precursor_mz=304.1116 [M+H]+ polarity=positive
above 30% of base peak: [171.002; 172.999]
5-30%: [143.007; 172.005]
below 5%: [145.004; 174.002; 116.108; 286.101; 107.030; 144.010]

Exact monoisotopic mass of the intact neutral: 303.1037
Identify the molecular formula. C14H19ClFNO3
Predicted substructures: amide, alcohol, benzene ring, aryl fluoride, aryl chloride
Top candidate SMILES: Cc1cc(C(=O)N(C)CC(C)(CO)CO)c(Cl)cc1F
MS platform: Bruker timsTOF Pro 2
Energy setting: 40 eV
CCS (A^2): 164.6
